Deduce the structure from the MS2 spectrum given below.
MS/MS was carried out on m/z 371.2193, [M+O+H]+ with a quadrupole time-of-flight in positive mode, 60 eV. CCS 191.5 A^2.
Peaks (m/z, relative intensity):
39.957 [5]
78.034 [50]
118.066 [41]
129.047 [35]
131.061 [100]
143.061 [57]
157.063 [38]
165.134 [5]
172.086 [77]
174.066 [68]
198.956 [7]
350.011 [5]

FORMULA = C19H26N6O
SMILES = CC(C)N1C(=O)NC2CN(Cc3cn(C)nc3-c3cccnc3)CCC21
